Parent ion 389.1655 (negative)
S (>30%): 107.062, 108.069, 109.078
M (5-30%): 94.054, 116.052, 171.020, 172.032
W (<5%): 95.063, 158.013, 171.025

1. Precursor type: [M-H]-
2. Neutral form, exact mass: 390.1726
3. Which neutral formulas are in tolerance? C19H26N4O3S (+0.6 ppm), C15H31FO8S (+1.0 ppm), C18H30O7S (+4.0 ppm), C24H23FN2O2 (-4.0 ppm); 106 CHNOPSFCl formulas within 10 ppm
4. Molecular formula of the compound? C19H26N4O3S
5. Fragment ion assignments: 109.078 C6H9N2-; 108.069 C6H8N2-; 107.062 C6H7N2-; 94.054 C5H6N2-
6. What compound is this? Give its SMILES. CCC(C)NC(=O)Cn1nc(C)c(S(=O)(=O)N2CCc3ccccc32)c1C
7. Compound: N-(butan-2-yl)-2-[4-(2,3-dihydro-1H-indole-1-sulfonyl)-3,5-dimethyl-1H-pyrazol-1-yl]acetamide
8. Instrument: Bruker timsTOF Pro 2
9. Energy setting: 60 eV
10. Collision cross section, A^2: 187.8
